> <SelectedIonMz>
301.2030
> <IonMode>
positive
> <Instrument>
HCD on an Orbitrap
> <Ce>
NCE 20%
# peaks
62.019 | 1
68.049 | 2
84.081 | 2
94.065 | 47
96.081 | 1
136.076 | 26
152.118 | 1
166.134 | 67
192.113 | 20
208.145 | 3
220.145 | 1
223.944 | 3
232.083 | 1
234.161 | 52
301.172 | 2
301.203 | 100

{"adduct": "[M+H]+", "neutral_mass": "300.1950", "precursor_ion": "C17H25N4O+", "fragments": "234.161 C13H20N3O+; 208.145 C11H18N3O+; 192.113 C10H14N3O+; 166.134 C9H16N3+; 136.076 C8H10NO+; 94.065 C6H8N+", "formula": "C17H24N4O", "rdbe": "8", "groups": "amide, piperidine, pyrazole", "smiles": "CC(CC(=O)N1CCC(c2ccnn2C)CC1)n1cccc1"}
